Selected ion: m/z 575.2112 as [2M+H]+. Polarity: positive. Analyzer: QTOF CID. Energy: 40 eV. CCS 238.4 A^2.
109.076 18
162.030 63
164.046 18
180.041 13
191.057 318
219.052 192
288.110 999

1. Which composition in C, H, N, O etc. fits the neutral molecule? C13H13N5O3
2. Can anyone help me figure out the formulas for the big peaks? 288.110 C13H14N5O3+; 219.052 C9H7N4O3+; 191.057 C8H7N4O2+
3. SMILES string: O=c1[nH]nc2ccc(C(=O)N3CC(=O)N(C4CC4)C3)cn12
